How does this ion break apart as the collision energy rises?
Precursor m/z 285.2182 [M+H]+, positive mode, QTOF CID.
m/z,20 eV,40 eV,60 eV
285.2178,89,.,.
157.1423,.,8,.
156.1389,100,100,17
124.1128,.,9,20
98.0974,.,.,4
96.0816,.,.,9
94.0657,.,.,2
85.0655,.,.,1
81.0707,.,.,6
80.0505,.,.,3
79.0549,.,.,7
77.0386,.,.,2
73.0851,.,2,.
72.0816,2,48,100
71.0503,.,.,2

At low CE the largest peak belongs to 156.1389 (C9H18NO+); by high CE, 72.0816 (C4H10N+) is largest.
1. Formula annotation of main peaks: 156.1389 C9H18NO+; 124.1128 C8H14N+; 72.0816 C4H10N+
2. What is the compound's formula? C15H28N2O3
3. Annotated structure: COCC1CCCN(C(C)C(=O)NCC2CCCO2)C1
